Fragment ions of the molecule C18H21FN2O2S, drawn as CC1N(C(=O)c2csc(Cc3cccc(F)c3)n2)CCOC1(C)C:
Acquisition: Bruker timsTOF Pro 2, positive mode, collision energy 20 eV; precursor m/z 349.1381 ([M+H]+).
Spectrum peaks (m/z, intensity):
86.061 2 C4H8NO+
112.113 10 C7H14N+
220.024 10 C11H7FNOS+
238.034 2
263.065 78 C13H12FN2OS+
264.061 22
281.076 8 C13H14FN2O2S+
349.139 100 C18H22FN2O2S+
CCS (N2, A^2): 183.9
